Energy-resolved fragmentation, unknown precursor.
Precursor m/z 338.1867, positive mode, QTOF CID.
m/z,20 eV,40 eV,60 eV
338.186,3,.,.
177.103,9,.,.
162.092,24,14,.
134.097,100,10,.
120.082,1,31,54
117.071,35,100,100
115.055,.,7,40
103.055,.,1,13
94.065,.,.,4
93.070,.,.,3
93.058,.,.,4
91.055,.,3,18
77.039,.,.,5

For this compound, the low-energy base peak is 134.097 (C9H12N+) and the high-energy base peak is 117.071 (C9H9+).
Which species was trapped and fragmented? [M+H]+
Neutral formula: C20H23N3O2
Please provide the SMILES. CC(=O)Nc1cccc(C(C)NC(=O)NC2Cc3ccccc3C2)c1
Compound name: N-[3-(1-{[(2,3-dihydro-1H-inden-2-yl)carbamoyl]amino}ethyl)phenyl]acetamide
